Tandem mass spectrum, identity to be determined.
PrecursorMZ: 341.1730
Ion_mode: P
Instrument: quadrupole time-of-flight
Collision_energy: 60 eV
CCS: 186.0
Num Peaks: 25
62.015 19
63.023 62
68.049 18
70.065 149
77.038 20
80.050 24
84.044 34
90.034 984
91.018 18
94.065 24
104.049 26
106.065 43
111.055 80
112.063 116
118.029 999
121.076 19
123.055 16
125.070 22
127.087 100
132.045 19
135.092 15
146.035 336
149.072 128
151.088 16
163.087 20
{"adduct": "[M+H]+", "formula": "C17H20N6O2", "smiles": "COc1c(C2CCCN2C(=O)c2ccc3[nH]nnc3c2)c(C)nn1C"}
